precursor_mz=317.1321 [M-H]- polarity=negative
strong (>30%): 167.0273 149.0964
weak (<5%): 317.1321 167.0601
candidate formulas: C12H23ClN6S (+0.1 ppm), C16H24ClFO3 (-1.3 ppm), C17H22N2O2S (-2.6 ppm), C18H23O3P (+2.8 ppm); 25 CHNOPSFCl formulas within 5 ppm
formula: C17H22N2O2S
smiles: Cc1ccc(C(C)C)c(OCCSc2nc(=O)cc(C)[nH]2)c1
instrument: Orbitrap ID-X
collision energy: NCE 15
